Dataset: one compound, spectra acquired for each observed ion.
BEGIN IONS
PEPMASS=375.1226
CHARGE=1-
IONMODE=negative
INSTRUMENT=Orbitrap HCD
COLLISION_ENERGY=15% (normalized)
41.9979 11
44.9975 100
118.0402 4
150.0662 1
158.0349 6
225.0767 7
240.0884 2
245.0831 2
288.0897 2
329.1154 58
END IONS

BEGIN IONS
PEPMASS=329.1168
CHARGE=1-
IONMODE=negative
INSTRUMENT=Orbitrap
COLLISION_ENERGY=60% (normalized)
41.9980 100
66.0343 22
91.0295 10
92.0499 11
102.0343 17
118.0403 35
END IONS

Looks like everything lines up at 330.1244 from 375.1226 as [M+HCOO]-, 330.1241 from 329.1168 as [M-H]- neutral.
Question: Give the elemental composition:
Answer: C15H15FN6O2
Question: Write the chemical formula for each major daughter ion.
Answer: from the [M-H]- precursor, 91.0295 C5H3N2-; 66.0343 C4H4N-; 41.9980 CNO-
Question: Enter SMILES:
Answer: Cc1noc(C2CC(F)CN2C(=O)Cn2nnc3ccccc32)n1
